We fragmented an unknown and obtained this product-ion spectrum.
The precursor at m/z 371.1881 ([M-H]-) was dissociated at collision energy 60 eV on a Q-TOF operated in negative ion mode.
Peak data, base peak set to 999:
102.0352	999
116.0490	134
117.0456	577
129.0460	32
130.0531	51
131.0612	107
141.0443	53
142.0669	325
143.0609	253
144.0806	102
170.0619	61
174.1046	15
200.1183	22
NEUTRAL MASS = 372.1950
PRECURSOR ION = C23H23N4O-
FRAGMENTS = 170.0619 C11H8NO-, 144.0806 C10H10N-, 143.0609 C9H7N2-, 142.0669 C10H8N-, 131.0612 C8H7N2-, 117.0456 C7H5N2-, 116.0490 C8H6N-, 102.0352 C7H4N-
FORMULA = C23H24N4O
RDBE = 14
SMILES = Cc1cccc2c(CC(=O)N3CCCN(c4ccccc4C#N)CC3)c[nH]c12
